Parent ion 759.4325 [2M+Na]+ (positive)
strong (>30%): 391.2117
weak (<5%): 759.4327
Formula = C21H28N4O2
Precursor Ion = C42H56N8NaO4+
Instrument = Bruker timsTOF Pro 2
Collision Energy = 20 eV
Ccs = 269.7
